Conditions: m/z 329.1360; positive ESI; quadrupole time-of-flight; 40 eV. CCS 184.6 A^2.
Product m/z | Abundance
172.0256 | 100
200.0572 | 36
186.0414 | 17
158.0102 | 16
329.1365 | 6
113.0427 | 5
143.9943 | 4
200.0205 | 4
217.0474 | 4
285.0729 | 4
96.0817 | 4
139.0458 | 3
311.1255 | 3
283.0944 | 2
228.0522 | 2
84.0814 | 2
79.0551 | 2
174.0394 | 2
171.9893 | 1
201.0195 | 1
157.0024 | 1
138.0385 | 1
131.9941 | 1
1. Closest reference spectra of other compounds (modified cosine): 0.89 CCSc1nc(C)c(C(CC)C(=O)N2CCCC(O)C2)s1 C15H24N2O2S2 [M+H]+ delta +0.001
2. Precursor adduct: [M+H]+
3. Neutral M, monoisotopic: 328.1279
4. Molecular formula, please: C15H24N2O2S2
5. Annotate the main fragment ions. 200.0572 C9H14NS2+, 186.0414 C8H12NS2+, 172.0256 C7H10NS2+
6. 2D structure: CCSc1nc(C)c(C(CC)C(=O)NCC(O)C2CC2)s1
